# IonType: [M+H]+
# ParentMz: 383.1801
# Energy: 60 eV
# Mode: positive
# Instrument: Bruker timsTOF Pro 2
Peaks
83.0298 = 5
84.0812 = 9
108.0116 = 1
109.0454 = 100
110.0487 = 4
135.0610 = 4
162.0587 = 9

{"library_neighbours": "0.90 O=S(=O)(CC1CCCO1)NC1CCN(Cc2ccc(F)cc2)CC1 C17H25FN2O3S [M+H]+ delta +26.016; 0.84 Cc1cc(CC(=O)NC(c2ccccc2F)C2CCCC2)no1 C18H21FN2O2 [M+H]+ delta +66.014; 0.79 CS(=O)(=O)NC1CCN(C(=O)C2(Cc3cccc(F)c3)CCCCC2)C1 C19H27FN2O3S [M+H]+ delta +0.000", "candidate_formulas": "C13H26F4N2O6 (+0.3 ppm), C19H27FN2O3S (+0.5 ppm), C18H29ClF2O4 (+1.5 ppm), C18H32ClFO3S (-4.3 ppm), C21H28ClFO3 (+4.5 ppm); 89 CHNOPSFCl formulas within 10 ppm", "formula": "C19H27FN2O3S", "smiles": "CS(=O)(=O)N1CCCC(C(=O)NC(c2ccc(F)cc2)C2CCCC2)C1", "name": "N-[cyclopentyl(4-fluorophenyl)methyl]-1-methanesulfonylpiperidine-3-carboxamide"}
